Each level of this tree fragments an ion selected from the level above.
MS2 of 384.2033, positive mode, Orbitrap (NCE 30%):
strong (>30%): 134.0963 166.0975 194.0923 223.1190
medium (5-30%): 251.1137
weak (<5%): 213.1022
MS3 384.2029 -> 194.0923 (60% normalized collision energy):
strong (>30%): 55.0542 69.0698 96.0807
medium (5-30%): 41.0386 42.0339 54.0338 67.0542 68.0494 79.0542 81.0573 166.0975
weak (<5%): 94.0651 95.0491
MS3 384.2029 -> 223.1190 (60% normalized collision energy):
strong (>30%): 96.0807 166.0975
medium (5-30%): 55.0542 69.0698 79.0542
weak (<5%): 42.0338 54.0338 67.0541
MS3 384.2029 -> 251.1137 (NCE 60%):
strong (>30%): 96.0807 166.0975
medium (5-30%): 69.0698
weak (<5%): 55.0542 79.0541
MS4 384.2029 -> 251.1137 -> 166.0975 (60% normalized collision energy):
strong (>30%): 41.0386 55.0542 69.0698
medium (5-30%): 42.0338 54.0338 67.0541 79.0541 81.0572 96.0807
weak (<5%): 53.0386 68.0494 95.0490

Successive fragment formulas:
C20H26N5O3+ -(C11H14N2O)-> C9H12N3O2+
C20H26N5O3+ -(C10H11NO)-> C10H15N4O2+
C20H26N5O3+ -(C9H11N)-> C11H15N4O3+ -(C3H3NO2)-> C8H12N3O+
1. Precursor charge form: [M+H]+
2. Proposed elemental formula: C20H25N5O3
3. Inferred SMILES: O=C(Cn1nc2n(c1=O)CCCCC2)NCC(=O)N1CCc2ccccc2C1
